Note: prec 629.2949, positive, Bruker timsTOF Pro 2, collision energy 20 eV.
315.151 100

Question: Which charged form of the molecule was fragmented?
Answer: [2M+H]+
Question: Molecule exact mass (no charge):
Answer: 314.1431
Question: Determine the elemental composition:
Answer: C18H19FN2O2
Question: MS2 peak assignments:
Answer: 315.151 C18H20FN2O2+
